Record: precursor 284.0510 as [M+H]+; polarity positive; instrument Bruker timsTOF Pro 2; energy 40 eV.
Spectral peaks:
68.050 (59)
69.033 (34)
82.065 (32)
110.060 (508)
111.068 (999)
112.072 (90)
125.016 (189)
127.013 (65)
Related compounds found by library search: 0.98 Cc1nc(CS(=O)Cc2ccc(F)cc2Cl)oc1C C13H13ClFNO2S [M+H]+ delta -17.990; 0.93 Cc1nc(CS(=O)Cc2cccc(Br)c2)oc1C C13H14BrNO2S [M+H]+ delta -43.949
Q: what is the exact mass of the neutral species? 283.0434
Formulas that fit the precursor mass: C13H14ClNO2S (+1.2 ppm), C8H9ClF3N5O (-3.7 ppm), C12H11FNO4P (+9.7 ppm); 47 CHNOPSFCl formulas within 10 ppm
Composition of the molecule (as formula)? C13H14ClNO2S
Precursor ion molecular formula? C13H15ClNO2S+
Is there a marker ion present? 125.016 = chlorobenzyl
2D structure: c1cc(Cl)ccc1CS(=O)Cc1nc(C)c(C)o1
Compound: 2-{[(4-chlorophenyl)methanesulfinyl]methyl}-4,5-dimethyl-1,3-oxazole
